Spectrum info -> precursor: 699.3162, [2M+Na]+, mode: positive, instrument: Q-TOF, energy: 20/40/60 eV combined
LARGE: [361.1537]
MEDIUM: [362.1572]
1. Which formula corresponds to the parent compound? C20H22N2O3
